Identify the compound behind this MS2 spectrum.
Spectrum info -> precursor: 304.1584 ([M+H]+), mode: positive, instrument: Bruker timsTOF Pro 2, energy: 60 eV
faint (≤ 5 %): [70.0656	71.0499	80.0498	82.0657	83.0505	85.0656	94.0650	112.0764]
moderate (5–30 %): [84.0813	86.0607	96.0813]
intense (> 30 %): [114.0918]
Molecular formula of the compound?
C14H25NO4S
Library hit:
3-(cyclopropylmethoxy)-1-[(oxolan-3-yl)methanesulfonyl]piperidine
SMILES:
O=S(=O)(CC1CCOC1)N1CCCC(OCC2CC2)C1
